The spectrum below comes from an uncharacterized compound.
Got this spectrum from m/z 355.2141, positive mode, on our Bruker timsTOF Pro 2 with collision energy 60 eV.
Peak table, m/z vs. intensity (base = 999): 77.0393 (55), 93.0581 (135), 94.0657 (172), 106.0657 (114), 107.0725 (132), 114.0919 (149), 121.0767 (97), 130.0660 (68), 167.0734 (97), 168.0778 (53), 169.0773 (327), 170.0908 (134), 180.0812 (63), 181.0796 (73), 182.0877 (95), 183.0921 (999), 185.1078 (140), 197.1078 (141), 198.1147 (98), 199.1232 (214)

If [M+H]+ is correct, the neutral compound is 355.2141 - 1.0073 = 354.2068 Da.
Considering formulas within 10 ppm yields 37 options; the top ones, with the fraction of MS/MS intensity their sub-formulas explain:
C11H28FN8O2P +3.2 ppm, 75%
C20H26N4O2 +3.5 ppm, 91%
C10H24F2N10O2 +4.6 ppm, 73%
C25H26N2 -7.8 ppm, 85%
C13H23FN10O +7.9 ppm, 64%
m/z 114.0919 is explained by C20H26N4O2 as C6H12NO+; no subformula of C25H26N2 matches it.
Top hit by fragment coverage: C20H26N4O2 [+3.5 ppm, RDBE 10]
Main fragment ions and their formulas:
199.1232 C13H15N2+, loss of C7H12N2O2
183.0921 C12H11N2+, loss of C8H16N2O2
169.0773 C11H9N2+, loss of C9H18N2O2
114.0919 C6H12NO+, loss of C14H15N3O
94.0657 C6H8N+, loss of C14H19N3O2
These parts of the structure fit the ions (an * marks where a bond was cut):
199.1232 *Cc1ccc(N(C)c2ccccc2)nc1
183.0921 *c1ccc(N(C)c2ccccc2)nc1
169.0773 *c1ccc(N(*)c2ccccc2)nc1
114.0919 *N1CCCC1(*)COC
The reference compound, COCC1(C(N)=O)CCCN1Cc1ccc(N(C)c2ccccc2)nc1, has the formula C20H26N4O2.
